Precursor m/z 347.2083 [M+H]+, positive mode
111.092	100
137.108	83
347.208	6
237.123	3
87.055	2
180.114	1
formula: C18H26N4O3
fragments: 137.108 C8H13N2+; 111.092 C6H11N2+
smiles: COc1cccc(OCCNC(=O)NC(C)c2c(C)nn(C)c2C)c1
instrument: Bruker timsTOF Pro 2
collision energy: 20 eV
ccs: 173.3
